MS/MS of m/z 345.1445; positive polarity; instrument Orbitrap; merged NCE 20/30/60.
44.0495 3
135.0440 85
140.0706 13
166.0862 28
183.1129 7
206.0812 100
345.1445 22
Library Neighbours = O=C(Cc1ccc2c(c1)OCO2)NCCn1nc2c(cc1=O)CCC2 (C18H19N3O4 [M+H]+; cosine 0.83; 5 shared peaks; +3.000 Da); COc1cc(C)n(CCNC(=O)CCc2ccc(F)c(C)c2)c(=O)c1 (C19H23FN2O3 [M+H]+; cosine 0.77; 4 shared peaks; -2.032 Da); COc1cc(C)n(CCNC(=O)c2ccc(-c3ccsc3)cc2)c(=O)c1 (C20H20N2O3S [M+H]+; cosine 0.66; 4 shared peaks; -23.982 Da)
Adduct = [M+H]+
Neutral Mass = 344.1372
Formula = C18H20N2O5
Fragments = 206.0812 C11H12NO3+, 183.1129 C9H15N2O2+, 166.0862 C9H12NO2+, 140.0706 C7H10NO2+, 135.0440 C8H7O2+
Diagnostic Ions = 135.0440 = methylenedioxybenzyl or methoxybenzoyl
Groups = amide, methoxy, benzene ring, pyridine
Smiles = COc1cc(C)n(CCNC(=O)Cc2ccc3c(c2)OCO3)c(=O)c1
